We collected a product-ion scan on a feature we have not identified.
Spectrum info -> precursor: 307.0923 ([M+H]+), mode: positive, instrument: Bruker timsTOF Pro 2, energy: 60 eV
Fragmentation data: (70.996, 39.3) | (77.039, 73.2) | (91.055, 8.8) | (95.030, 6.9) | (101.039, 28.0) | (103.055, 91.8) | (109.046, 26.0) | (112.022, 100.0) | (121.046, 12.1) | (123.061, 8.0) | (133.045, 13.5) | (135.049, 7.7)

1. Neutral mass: 306.0838
2. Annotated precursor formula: C15H16FN2O2S+
3. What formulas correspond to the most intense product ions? 133.045 C9H6F+; 121.046 C8H6F+; 109.046 C7H6F+
4. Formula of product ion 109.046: C7H6F+
5. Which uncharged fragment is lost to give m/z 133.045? C6H10N2O2S
6. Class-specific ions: 109.046 = fluorobenzyl
7. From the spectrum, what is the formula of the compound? C15H15FN2O2S
8. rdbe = 9
9. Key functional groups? amide; benzene ring; thiazole; aryl fluoride
10. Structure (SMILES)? Cc1nc(CC(=O)NC2(c3ccccc3F)COC2)cs1
